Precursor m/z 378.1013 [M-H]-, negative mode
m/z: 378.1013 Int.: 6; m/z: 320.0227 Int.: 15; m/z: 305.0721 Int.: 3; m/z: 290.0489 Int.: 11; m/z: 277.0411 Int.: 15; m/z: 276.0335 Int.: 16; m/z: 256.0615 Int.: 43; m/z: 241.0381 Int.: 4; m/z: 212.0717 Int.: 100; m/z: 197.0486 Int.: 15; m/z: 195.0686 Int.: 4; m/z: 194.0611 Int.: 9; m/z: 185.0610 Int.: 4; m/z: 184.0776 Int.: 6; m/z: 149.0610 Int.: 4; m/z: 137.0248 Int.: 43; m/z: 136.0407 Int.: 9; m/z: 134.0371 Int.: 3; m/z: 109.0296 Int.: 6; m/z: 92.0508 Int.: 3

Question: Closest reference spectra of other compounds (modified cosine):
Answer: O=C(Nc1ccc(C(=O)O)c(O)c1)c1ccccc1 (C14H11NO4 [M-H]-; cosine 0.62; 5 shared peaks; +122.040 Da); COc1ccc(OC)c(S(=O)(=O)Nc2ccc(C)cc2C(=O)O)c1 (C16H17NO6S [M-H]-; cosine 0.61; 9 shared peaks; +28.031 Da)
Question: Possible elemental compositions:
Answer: C16H23F2NO3S2 (-0.4 ppm), C18H21NO6S (-1.0 ppm), C11H24ClF2N5OS2 (+1.8 ppm), C18H19ClFN3O3 (-3.5 ppm), C22H13N5O2 (+4.4 ppm); 123 CHNOPSFCl formulas within 10 ppm
Question: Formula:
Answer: C18H21NO6S
Question: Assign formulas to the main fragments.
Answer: 320.0227 C14H10NO6S-, 277.0411 C13H11NO4S-, 276.0335 C13H10NO4S-
Question: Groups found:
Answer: carboxylic acid, aniline nitrogen, sulfonamide, benzene ring
Question: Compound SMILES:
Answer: CCOc1cc(S(=O)(=O)Nc2cccc(C(=O)O)c2)c(OCC)cc1C
Question: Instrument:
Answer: Bruker timsTOF Pro 2
Question: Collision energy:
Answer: 40 eV
Question: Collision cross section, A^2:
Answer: 187.7
